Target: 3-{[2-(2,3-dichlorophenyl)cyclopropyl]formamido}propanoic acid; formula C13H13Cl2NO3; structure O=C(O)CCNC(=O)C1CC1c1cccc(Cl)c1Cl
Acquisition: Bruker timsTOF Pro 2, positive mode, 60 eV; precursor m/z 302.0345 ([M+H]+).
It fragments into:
114.047:28 C9H6+
115.055:1000 C9H7+
143.049:61 C10H7O+
149.015:123 C9H6Cl+
150.023:83 C9H7Cl+
158.976:35 C7H5Cl2+
160.009:40 C10H5Cl+
178.019:498
